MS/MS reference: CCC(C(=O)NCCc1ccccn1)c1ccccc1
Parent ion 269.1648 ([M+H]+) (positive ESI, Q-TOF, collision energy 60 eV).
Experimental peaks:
BIG PEAKS (over 30%): m/z 91.055 [C7H7+]
MID-SIZE PEAKS (5 to 30%): m/z 106.066 [C7H8N+], 78.034 [C5H4N+]
SMALL PEAKS (up to 5%): m/z 94.066 [C6H8N+], 65.039
Collision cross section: 166.1
